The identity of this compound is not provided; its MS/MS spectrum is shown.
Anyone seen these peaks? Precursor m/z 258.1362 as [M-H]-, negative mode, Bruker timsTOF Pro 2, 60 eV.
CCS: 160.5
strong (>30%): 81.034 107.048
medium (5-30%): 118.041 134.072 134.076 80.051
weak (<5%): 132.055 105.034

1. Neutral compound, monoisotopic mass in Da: 259.1433
2. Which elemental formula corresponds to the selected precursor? C13H16N5O-
3. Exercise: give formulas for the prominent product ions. 134.072 C7H8N3-, 132.055 C7H6N3-, 118.041 C6H4N3-, 81.034 C5H5O-, 80.051 C5H6N-
4. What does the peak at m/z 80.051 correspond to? C5H6N-
5. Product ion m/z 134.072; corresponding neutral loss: C6H8N2O
6. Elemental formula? C13H17N5O
7. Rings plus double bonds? 8
8. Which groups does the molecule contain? amide, piperidine
9. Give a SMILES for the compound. Cn1cccc1C(=O)N1CCCCC1c1nc[nH]n1
